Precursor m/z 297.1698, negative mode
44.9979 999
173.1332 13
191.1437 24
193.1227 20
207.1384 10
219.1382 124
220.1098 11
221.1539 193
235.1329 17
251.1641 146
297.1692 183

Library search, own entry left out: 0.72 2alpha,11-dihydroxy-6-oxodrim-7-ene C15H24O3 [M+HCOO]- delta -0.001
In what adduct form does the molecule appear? [M+HCOO]-
Identify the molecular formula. C15H24O3
Chemical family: Organooxygen compounds / Carbonyl compounds
Structural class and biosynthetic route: Terpenoids; Sesquiterpenoids
Compound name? 9alpha,11-Dihydroxydrim-7-en-6-one
Which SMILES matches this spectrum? O=C1C=C(C)C(O)(CO)C2(C)CCCC(C)(C)C12
Which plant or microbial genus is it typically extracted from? Aspergillus
Instrument: Orbitrap ID-X
Which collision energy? 15% (normalized)
